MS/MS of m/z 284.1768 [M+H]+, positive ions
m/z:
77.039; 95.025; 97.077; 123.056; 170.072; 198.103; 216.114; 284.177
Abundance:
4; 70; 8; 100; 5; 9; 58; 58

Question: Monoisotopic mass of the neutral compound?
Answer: 283.1685
Question: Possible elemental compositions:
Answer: C7H22FN9S (-2.7 ppm), C17H21N3O (+3.7 ppm), C9H25N5O3S (+6.0 ppm); 14 CHNOPSFCl formulas within 10 ppm
Question: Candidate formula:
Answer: C17H21N3O
Question: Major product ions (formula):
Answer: 216.114 C12H14N3O+; 198.103 C12H12N3+; 123.056 C6H7N2O+; 97.077 C5H9N2+; 95.025 C4H3N2O+
Question: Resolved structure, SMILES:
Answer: CCn1cc(C(=O)N(CC2CCC2)c2ccccc2)cn1
Question: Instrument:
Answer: Bruker timsTOF Pro 2
Question: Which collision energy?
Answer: 20/40/60 eV combined
Question: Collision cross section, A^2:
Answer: 168.7
